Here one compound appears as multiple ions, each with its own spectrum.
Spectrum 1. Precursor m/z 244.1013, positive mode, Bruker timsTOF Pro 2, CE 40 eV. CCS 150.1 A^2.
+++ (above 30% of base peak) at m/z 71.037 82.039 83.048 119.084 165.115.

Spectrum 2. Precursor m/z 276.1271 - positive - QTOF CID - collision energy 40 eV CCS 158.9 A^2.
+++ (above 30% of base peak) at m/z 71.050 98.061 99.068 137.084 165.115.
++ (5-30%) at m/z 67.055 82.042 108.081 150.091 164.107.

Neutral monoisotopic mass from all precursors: 275.1202 from 244.1013 as [M+H-CH3OH]+, 275.1198 from 276.1271 as [M+H]+.
formula	C12H21NO4S
fragments	from the [M+H-CH3OH]+ precursor, 165.115 C10H15NO+, 83.048 C5H7O+, 71.037 C3H5NO+
name	1-methanesulfonyl-N-(2-methoxycyclopentyl)cyclobutane-1-carboxamide
smiles	COC1CCCC1NC(=O)C1(S(C)(=O)=O)CCC1
